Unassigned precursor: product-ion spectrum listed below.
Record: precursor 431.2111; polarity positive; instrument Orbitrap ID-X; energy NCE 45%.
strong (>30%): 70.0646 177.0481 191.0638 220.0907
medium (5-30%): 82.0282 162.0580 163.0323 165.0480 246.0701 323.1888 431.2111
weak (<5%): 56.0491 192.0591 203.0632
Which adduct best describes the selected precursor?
[M+H]+
What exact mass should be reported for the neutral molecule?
430.2039
Any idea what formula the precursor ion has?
C22H31N4O3S+
Propose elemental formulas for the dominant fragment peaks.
246.0701 C12H12N3OS+; 220.0907 C11H14N3S+; 191.0638 C10H11N2S+; 177.0481 C9H9N2S+; 165.0480 C8H9N2S+; 163.0323 C8H7N2S+; 82.0282 C4H4NO+; 70.0646 C4H8N+
Deduce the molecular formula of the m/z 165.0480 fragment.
C8H9N2S+
Loss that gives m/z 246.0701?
C10H19NO2
Top-ranked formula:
C22H30N4O3S
Rings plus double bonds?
10
Which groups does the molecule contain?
ester, urea, thiophene, pyrazole
Structural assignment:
CCOC(=O)C1CCC(CNC(=O)N2CCCn3nc(-c4cccs4)cc3C2)CC1
